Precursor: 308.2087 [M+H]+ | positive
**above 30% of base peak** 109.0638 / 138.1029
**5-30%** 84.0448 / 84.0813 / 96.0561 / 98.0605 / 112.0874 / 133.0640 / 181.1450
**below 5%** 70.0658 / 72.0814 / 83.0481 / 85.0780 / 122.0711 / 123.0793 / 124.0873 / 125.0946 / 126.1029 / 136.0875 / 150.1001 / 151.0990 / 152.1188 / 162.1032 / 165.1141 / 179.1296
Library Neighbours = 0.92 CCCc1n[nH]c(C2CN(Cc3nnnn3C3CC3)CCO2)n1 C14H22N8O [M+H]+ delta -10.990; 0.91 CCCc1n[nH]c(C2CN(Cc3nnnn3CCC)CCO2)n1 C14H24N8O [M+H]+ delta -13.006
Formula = C15H25N5O2
Fragments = 181.1450 C9H17N4+, 138.1029 C7H12N3+, 136.0875 C7H10N3+, 112.0874 C5H10N3+, 98.0605 C5H8NO+, 96.0561 C4H6N3+, 84.0813 C5H10N+, 84.0448 C4H6NO+
Diagnostic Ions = 70.0658 = pyrrolinium (proline/pyrrolidine immonium)
Name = 2-[2-(3-propyl-1H-1,2,4-triazol-5-yl)morpholin-4-yl]-1-(pyrrolidin-1-yl)ethan-1-one
Smiles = N1(C(=O)CN2CCOC(c3nc(CCC)n[nH]3)C2)CCCC1
Instrument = Bruker timsTOF Pro 2
Collision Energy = 60 eV
Ccs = 174.8
